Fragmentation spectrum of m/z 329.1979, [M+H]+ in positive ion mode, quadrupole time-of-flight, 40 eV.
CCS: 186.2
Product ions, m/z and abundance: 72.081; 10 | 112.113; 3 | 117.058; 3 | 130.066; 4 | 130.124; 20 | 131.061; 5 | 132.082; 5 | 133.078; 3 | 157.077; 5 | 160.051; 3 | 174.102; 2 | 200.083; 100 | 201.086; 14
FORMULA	C18H24N4O2
SMILES	Cc1cc(NC(=O)N2CC(C)(C)OCC2C)nn1-c1ccccc1
NAME	(5S)-2,2,5-trimethyl-N-(5-methyl-1-phenyl-1H-pyrazol-3-yl)morpholine-4-carboxamide
